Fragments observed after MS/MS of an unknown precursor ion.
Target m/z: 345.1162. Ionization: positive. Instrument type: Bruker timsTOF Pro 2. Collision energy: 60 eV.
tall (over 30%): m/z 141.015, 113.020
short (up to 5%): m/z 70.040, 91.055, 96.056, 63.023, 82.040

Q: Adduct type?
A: [M+H]+
Q: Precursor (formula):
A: C17H15F2N4O2+
Q: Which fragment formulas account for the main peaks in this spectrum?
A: 141.015 C7H3F2O+, 113.020 C6H3F2+, 70.040 C2H4N3+
Q: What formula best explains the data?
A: C17H14F2N4O2
Q: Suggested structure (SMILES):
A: O=C(Nc1cccc(OCCn2cncn2)c1)c1ccc(F)cc1F
Q: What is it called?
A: 2,4-difluoro-N-{3-[2-(1H-1,2,4-triazol-1-yl)ethoxy]phenyl}benzamide
